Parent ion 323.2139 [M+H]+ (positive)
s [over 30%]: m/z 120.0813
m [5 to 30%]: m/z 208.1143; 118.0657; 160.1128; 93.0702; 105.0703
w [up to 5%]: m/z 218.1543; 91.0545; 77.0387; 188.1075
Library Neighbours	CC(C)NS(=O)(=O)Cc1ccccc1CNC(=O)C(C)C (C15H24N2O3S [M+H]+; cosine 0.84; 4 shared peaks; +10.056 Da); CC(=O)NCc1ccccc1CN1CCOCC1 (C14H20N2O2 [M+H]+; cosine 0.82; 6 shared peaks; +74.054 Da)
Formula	C18H27FN2O2
Fragments	208.1143 C12H15FNO+; 120.0813 C8H10N+; 118.0657 C5H9FNO+; 105.0703 C8H9+; 93.0702 C7H9+
Smiles	CC1CN(Cc2ccccc2CNC(=O)C(C)(C)F)CC(C)O1
Instrument	Bruker timsTOF Pro 2
Collision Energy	40 eV
Ccs	174.8
